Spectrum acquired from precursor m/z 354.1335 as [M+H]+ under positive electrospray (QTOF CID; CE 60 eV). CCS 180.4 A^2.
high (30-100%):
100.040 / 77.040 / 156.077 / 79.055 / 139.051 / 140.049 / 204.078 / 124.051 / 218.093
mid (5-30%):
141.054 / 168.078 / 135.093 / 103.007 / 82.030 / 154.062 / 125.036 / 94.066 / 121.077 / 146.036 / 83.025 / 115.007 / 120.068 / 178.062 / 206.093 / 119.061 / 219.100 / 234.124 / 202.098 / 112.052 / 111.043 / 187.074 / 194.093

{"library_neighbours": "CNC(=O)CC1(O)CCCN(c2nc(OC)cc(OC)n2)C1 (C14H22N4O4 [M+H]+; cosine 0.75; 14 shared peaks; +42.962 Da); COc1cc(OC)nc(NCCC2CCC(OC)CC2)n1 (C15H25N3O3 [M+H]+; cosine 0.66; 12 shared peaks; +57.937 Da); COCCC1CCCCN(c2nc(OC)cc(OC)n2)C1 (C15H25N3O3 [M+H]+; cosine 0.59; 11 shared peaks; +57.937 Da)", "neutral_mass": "353.1255", "formula": "C15H20ClN5O3", "fragments": "218.093 C11H12N3O2+; 156.077 C6H10N3O2+; 139.051 C6H7N2O2+; 135.093 C8H11N2+; 124.051 C5H6N3O+; 103.007 C3H4ClN2+; 79.055 C6H7+; 77.040 C6H5+", "rdbe": "8", "name": "rac-(1R,2R)-4-[(4-chloro-1H-pyrazol-1-yl)methyl]-2-[(4,6-dimethoxypyrimidin-2-yl)amino]cyclopentan-1-ol", "smiles": "COc1cc(OC)nc(NC2CC(Cn3cc(Cl)cn3)CC2O)n1"}
